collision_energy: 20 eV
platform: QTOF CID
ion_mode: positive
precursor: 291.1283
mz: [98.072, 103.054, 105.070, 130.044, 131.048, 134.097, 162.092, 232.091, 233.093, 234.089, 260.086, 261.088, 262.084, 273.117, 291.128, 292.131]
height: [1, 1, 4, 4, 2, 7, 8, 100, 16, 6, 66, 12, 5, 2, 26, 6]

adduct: [M+H]+
neutral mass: 290.1201
precursor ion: C14H19N4OS+
fragments: 260.086 C13H14N3OS+, 232.091 C12H14N3S+, 162.092 C10H12NO+, 134.097 C9H12N+, 130.044 C4H8N3S+, 105.070 C8H9+
neutral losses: CH5N (methylamine) to 260.086
formula: C14H18N4OS
rdbe: 8
groups: amide; thioether; benzene ring
smiles: CCc1nnc(SC(Cc2ccccc2)C(=O)NC)[nH]1
